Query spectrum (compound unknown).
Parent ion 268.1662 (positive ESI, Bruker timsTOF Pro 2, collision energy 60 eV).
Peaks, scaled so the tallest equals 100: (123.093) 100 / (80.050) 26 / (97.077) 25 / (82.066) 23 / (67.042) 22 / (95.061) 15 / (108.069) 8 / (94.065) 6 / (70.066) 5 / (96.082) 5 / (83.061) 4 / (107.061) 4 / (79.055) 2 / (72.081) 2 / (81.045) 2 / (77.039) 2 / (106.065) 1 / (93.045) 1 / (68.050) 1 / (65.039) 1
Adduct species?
[M+H]+
Molecular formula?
C13H21N3O3
Calculate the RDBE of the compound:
5
Predicted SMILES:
CCCN(CC(=O)O)C(=O)C(C)n1nc(C)cc1C
Name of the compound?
2-[2-(3,5-dimethyl-1H-pyrazol-1-yl)-N-propylpropanamido]acetic acid
